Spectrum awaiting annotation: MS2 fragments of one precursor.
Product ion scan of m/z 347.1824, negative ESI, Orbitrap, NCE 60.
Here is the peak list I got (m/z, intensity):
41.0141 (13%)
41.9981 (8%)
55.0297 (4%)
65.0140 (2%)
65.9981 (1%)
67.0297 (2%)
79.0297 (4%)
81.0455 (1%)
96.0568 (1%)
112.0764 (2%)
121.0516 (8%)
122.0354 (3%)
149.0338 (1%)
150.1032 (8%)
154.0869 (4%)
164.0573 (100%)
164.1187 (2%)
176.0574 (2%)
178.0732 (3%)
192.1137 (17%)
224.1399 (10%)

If [M-H]- is correct, the neutral compound is 347.1824 + 1.0073 = 348.1897 Da.
Of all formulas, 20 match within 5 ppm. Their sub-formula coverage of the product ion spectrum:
C10H25N10O2P -0.8 ppm, 99%
C12H28F3N4O2P -1.5 ppm, 66%
C16H32N2O2S2 -2.4 ppm, 75%
C14H23F3N6O +3.3 ppm, 92%
C16H24N6O3 -3.8 ppm, 100%
C16H24N6O3 was retained as the molecular formula: -3.8 ppm, RDBE 8, best fragment agreement.
So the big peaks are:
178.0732 C7H8N5O-, loss of C9H15NO2
164.0573 C6H6N5O-, loss of C10H17NO2
154.0869 C8H12NO2-, loss of C8H11N5O
121.0516 C5H5N4-, loss of C11H18N2O3
41.9981 CNO-, loss of C15H23N5O2; cyanate
Hence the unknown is COC(=O)C1CCN(CCCNc2nc3c(cnn3C)c(=O)[nH]2)CC1, corresponding to C16H24N6O3.
